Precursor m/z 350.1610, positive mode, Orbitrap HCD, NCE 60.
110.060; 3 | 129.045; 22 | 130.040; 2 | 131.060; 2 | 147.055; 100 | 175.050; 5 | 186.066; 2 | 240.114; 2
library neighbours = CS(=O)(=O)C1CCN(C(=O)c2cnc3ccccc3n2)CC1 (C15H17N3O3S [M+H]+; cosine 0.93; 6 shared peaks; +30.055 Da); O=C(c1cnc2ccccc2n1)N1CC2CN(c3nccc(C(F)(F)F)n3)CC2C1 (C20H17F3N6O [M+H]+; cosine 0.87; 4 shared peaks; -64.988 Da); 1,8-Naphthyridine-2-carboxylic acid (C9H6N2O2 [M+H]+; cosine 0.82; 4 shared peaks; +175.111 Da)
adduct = [M+H]+
formula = C19H19N5O2
fragments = 175.050 C9H7N2O2+, 147.055 C8H7N2O+, 129.045 C8H5N2+
smiles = Cc1ccc(OC2CCCN(C(=O)c3cnc4ccccc4n3)C2)nn1
